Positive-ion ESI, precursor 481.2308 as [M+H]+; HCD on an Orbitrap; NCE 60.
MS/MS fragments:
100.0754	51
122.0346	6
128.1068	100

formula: C23H28N8O4
name: Copanlisib
smiles: COc1c(OCCCN2CCOCC2)ccc2c3n(c(=NC(=O)c4cnc(N)nc4)nc12)CCN3
